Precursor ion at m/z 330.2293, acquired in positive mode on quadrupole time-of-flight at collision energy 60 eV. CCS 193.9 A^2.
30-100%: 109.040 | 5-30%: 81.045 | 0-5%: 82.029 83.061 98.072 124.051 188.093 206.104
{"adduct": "[M+H]+", "neutral_mass": "329.2216", "formula": "C18H27N5O", "smiles": "N(C(=O)c1cnn(C(C)(C)C)c1C)c1cnn(C2CCCC2)c1C", "name": "1-tert-butyl-N-(1-cyclopentyl-5-methyl-1H-pyrazol-4-yl)-5-methyl-1H-pyrazole-4-carboxamide"}
